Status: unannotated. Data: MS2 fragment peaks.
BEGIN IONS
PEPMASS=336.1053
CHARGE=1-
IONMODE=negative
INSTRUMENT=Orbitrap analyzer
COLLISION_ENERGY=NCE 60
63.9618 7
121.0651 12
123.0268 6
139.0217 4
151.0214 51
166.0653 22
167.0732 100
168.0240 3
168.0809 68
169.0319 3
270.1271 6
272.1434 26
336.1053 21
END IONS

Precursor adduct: [M-H]-
Annotated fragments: 168.0809 C12H10N-, 167.0732 C12H9N-, 166.0653 C12H8N-, 151.0214 C8H7OS-, 63.9618 O2S-
Determine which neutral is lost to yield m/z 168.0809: C8H8O2S
Proposed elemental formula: C20H19NO2S
Identify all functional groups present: aniline nitrogen; sulfonamide; benzene ring
Structure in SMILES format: Cc1ccc(S(=O)(=O)Nc2ccc(-c3ccccc3)cc2)c(C)c1
